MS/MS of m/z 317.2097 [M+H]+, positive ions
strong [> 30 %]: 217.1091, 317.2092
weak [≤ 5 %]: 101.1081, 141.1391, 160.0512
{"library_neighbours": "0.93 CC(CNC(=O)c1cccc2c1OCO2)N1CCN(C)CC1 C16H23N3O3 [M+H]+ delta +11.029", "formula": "C16H24N6O", "fragments": "217.1091 C11H13N4O+, 141.1391 C8H17N2+, 101.1081 C5H13N2+", "smiles": "C1CN(CC(C)NC(=O)c2cnc3c(c2)ncn3C)CCN1C", "instrument": "Bruker timsTOF Pro 2", "collision_energy": "20 eV"}
